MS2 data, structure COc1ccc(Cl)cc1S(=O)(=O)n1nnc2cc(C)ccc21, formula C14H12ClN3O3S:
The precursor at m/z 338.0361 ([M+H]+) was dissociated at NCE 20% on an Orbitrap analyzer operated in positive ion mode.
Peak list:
- HIGH [> 30 %]: 113.015, 158.966, 188.977, 222.983
- MID [5–30 %]: 95.049, 141.010, 157.005, 204.972, 240.993
- LOW [≤ 5 %]: 105.033, 105.057, 129.010, 130.971, 139.005, 211.099, 295.007
